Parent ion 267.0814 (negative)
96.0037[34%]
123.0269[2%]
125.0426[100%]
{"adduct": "[M-H]-", "formula": "C12H16N2O3S", "fragments": "96.0037 C5H4S-", "smiles": "CC(NC(=O)c1scnc1C1CCCC1)C(=O)O", "instrument": "Bruker timsTOF Pro 2", "collision_energy": "60 eV", "ccs": "233.7"}
